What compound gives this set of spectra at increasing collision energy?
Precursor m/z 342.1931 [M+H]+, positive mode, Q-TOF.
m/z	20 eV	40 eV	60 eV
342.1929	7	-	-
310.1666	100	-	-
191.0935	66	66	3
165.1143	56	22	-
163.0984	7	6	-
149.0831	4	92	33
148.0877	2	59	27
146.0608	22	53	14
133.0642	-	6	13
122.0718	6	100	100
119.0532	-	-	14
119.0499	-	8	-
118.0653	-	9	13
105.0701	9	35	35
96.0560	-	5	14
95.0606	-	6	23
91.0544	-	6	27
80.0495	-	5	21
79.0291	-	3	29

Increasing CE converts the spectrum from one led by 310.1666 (C17H20N5O+) to one led by 122.0718 (C6H8N3+).
Write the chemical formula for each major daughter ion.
310.1666 C17H20N5O+; 191.0935 C9H11N4O+; 165.1143 C8H13N4+; 149.0831 C7H9N4+; 148.0877 C8H10N3+; 146.0608 C9H8NO+; 133.0642 C9H9O+; 122.0718 C6H8N3+
Formula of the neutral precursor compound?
C18H23N5O2
Structure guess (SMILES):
COCc1ccccc1CNC(=O)N1CCN(c2ncccn2)CC1
